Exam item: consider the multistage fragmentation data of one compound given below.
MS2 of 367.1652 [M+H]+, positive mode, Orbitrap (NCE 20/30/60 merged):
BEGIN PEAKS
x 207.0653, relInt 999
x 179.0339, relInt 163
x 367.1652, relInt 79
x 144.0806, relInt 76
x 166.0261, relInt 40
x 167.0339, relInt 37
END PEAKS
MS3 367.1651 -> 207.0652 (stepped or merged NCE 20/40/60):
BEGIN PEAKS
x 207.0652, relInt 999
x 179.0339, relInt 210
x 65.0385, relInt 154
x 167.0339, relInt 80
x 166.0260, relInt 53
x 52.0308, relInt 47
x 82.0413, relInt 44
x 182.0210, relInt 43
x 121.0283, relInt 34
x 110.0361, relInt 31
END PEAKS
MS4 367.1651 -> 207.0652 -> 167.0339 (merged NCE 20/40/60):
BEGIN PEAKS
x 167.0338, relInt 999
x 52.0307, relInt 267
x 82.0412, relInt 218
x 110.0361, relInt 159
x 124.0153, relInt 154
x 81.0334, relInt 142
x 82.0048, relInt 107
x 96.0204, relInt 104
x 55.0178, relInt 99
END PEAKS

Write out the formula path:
C21H23N2O4+ -(C10H12N2)-> C11H11O4+ -(C3H4)-> C8H7O4+
1. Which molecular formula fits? C21H22N2O4
2. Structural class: Organoheterocyclic compounds / Indoles and derivatives
3. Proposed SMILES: COc1cc2c(cc1C(=O)NCCc1c[nH]c3ccccc13)OCCCO2
